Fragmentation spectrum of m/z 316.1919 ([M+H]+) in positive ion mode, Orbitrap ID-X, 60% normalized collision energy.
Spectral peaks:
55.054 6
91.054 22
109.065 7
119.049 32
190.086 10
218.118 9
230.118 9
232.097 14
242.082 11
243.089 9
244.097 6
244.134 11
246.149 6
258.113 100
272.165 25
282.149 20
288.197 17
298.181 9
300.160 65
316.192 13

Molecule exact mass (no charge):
315.1834
Which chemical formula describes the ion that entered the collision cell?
C19H26NO3+
Interpreted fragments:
300.160 C18H22NO3+; 258.113 C15H16NO3+; 119.049 C8H7O+
Give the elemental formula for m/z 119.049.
C8H7O+
Determine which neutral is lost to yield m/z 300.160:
CH4
Marker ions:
91.054 = benzyl/tropylium
Proposed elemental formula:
C19H25NO3
Rings/DBs:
8
functional_groups:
ketone, methoxy, benzene ring
SMILES:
COc1cc2c(cc1OC)C1=CC(=O)C(CC(C)C)CN1CC2
